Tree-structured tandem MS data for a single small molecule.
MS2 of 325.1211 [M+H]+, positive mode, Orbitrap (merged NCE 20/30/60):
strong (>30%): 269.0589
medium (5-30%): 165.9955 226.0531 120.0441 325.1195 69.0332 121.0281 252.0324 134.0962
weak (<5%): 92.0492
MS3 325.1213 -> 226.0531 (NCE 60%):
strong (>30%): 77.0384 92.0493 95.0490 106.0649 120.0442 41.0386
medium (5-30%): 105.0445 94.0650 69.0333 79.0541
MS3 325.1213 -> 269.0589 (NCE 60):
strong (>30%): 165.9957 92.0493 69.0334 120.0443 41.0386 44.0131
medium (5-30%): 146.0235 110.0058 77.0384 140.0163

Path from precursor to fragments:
C15H21N2O4S+ -(C5H9NO)-> C10H12NO3S+
C15H21N2O4S+ -(C4H8)-> C11H13N2O4S+
Formula	C15H20N2O4S
Smiles	CC1CS(=O)(=O)N(c2ccc(C(=O)NC(C)(C)C)cc2)C1=O
